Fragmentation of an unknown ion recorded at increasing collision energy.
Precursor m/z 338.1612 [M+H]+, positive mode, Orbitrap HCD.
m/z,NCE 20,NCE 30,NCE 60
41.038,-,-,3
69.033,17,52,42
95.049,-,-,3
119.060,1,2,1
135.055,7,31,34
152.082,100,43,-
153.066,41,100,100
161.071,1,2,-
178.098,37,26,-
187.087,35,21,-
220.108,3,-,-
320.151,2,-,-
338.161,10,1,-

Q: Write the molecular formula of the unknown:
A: C18H19N5O2
Q: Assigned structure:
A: CC(Cc1nc(-c2ccccc2)no1)NC(=O)c1n[nH]c2c1CCC2
